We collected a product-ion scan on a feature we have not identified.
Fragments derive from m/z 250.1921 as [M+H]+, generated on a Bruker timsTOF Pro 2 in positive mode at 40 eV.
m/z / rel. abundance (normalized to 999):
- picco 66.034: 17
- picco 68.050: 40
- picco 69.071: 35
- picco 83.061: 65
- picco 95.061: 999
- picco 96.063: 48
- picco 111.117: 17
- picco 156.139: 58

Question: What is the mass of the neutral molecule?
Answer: 249.1841
Question: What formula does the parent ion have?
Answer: C14H24N3O+
Question: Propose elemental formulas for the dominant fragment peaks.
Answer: 156.139 C9H18NO+, 95.061 C5H7N2+, 83.061 C4H7N2+, 69.071 C5H9+, 68.050 C4H6N+
Question: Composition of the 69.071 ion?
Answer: C5H9+
Question: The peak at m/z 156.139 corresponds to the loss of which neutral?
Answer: C5H6N2
Question: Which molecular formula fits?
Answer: C14H23N3O
Question: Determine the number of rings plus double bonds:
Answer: 5
Question: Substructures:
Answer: amide, pyrazole
Question: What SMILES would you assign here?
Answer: CCCC1CCCC1C(=O)NCc1c[nH]nc1C
